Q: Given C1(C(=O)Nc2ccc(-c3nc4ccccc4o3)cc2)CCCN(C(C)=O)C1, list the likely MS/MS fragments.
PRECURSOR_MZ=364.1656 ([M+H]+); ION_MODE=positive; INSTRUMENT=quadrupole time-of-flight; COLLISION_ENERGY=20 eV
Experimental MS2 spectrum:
84.0813(6%) <C5H10N+>
112.0761(43%) <C6H10NO+>
126.0917(23%) <C7H12NO+>
154.0867(93%) <C8H12NO2+>
211.0869(36%) <C13H11N2O+>
304.1453(5%) <C19H18N3O+>
322.1562(2%) <C19H20N3O2+>
346.1554(5%) <C21H20N3O2+>
364.1660(100%) <C21H22N3O3+>
Ion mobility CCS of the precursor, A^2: 193.0
